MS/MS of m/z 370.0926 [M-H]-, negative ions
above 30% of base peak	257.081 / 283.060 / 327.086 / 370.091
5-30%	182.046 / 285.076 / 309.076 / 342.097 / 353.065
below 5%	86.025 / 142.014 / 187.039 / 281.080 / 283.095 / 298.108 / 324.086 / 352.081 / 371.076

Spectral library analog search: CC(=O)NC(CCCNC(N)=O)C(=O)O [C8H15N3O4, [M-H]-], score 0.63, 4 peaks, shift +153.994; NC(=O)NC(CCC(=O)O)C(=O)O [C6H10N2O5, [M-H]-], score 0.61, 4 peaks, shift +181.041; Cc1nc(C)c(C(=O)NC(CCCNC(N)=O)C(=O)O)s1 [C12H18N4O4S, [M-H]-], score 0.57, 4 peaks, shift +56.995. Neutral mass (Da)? 371.1005. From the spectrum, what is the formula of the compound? C19H17NO7. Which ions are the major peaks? 353.065 C19H13O7-, 327.086 C18H15O6-, 285.076 C16H13O5-, 283.060 C16H11O5-, 257.081 C15H13O4-. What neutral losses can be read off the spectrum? H3N (ammonia) to 353.065; CHNO (isocyanic acid) to 327.086. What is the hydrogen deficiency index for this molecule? 12. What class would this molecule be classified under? Phenylpropanoids and polyketides / Tetracyclines. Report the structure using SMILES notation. c1cc(O)c2c(c1)CC1CC3CC(=O)C(C(N)=O)=C(O)C3(O)C(=O)C1=C2O. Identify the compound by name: Incyclinide. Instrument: Orbitrap ID-X. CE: NCE 20.
